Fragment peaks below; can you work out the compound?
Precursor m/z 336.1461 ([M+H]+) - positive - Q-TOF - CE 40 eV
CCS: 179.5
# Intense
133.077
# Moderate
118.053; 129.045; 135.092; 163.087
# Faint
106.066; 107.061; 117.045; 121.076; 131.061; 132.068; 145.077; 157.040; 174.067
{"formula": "C18H17N5O2", "smiles": "O=C(NC1(c2ncccn2)CCOCC1)c1cnc2ccccc2n1"}
